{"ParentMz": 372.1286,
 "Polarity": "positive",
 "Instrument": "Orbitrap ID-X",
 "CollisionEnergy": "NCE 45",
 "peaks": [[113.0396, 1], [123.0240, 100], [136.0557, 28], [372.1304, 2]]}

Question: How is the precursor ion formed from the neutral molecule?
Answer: [M+H]+
Question: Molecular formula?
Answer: C18H18FN5OS
Question: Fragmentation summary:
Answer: 136.0557 C8H7FN+, 123.0240 C7H4FO+
Question: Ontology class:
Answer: Benzene and substituted derivatives / Benzoic acids and derivatives
Question: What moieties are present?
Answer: amide; benzene ring; thiazole; pyrimidine; aryl fluoride
Question: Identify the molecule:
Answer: FITM
Question: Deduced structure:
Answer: CC(C)Nc1cc(-c2csc(N(C)C(=O)c3ccc(F)cc3)n2)ncn1
